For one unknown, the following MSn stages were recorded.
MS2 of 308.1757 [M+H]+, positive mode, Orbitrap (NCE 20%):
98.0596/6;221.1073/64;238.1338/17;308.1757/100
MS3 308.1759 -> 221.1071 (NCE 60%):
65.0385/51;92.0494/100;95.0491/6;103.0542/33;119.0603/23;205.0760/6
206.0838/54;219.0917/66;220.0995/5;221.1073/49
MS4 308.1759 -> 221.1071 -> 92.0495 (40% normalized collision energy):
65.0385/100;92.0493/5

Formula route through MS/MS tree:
C19H22N3O+ -(C4H9NO)-> C15H13N2+ -(C9H7N)-> C6H6N+
So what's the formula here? C19H21N3O. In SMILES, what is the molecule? c1(C(Cc2ccccc2)NC(=O)C(C)C)nc2ccccc2[nH]1. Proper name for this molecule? N-[1-(1H-benzimidazol-2-yl)-2-phenylethyl]-2-methylpropanamide.
